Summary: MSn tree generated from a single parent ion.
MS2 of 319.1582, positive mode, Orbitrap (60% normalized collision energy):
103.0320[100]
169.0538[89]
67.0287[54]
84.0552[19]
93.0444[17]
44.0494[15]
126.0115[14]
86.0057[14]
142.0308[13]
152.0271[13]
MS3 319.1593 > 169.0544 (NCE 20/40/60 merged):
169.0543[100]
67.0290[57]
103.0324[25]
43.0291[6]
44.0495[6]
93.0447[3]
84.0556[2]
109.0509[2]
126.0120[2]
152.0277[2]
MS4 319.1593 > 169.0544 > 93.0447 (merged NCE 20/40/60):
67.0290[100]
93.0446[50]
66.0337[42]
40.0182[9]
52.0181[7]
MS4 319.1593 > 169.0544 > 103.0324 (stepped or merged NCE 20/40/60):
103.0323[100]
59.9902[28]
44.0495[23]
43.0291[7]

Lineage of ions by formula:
C16H23N4OS+ -(C10H14O)-> C6H9N4S+
Note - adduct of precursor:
[M+H]+
Give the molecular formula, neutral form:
C16H22N4OS
Assigned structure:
Cc1ccc(C(C)C)c(OCCSc2nc(N)cc(N)n2)c1
